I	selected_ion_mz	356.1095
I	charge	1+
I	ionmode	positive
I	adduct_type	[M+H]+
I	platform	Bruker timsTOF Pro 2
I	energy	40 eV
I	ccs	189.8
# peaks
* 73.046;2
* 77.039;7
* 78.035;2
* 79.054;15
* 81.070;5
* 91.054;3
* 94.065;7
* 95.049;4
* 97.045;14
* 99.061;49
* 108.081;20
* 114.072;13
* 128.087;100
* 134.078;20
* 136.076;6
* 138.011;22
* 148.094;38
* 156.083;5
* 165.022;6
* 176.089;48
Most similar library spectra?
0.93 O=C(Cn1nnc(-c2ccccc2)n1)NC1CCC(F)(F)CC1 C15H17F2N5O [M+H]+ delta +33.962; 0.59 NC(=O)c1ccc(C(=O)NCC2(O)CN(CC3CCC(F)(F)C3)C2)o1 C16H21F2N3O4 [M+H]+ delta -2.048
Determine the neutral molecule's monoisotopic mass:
355.1011
Provide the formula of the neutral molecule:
C15H16ClF2N5O
Mass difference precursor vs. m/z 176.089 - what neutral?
C7H5ClN4
Are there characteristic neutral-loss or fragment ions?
77.039 = phenyl
Structure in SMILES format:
O=C(Cn1nnc(-c2ccc(Cl)cc2)n1)NC1CCCC(F)(F)C1
